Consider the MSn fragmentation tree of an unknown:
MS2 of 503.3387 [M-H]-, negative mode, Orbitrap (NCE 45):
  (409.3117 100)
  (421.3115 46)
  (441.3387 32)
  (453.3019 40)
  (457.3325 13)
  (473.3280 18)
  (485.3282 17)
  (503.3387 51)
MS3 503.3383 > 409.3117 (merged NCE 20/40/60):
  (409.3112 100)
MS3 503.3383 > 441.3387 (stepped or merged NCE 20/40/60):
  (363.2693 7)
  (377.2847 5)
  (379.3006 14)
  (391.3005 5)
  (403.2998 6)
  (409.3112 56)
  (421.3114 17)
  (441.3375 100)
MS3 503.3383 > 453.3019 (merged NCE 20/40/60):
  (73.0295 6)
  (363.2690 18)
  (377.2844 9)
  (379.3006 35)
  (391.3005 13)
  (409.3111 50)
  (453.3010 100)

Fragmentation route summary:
C30H47O6- -(C2H6O4)-> C28H41O2-
C30H47O6- -(CH2O3)-> C29H45O3-
C30H47O6- -(CH6O2)-> C29H41O4-
FORMULA: C30H48O6
SMILES: CC1(C)CCC2(C(=O)O)CCC3(C)C(=CCC4C5(C)CC(O)C(O)C(C)(CO)C5CCC43C)C2C1O
NAME: arjungenin
